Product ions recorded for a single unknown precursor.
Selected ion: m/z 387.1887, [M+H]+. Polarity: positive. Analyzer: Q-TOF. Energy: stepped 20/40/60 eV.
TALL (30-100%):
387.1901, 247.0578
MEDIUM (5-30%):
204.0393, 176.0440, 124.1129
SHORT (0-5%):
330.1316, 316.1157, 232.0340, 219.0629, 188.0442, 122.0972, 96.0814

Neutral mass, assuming [M+H]+: 387.1887 - 1.0073 = 386.1814 Da.
Mass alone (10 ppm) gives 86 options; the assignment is C22H24F2N2O2, error +2.2 ppm, RDBE 11.
Assign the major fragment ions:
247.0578 C14H9F2O2+, loss of C8H16N2
232.0340 C13H6F2O2+, loss of C9H19N2
219.0629 C13H9F2O+, loss of C9H16N2O
204.0393 C12H6F2O+, loss of C10H19N2O
188.0442 C12H6F2+, loss of C10H19N2O2
176.0440 C11H6F2+, loss of C11H19N2O2
124.1129 C8H14N+, loss of C14H11F2NO2
Pretty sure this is N-(1-cyclopropylpiperidin-4-yl)-2',3-difluoro-4'-methoxy-[1,1'-biphenyl]-4-carboxamide, C22H24F2N2O2, SMILES COc1ccc(-c2ccc(C(=O)NC3CCN(C4CC4)CC3)c(F)c2)c(F)c1.
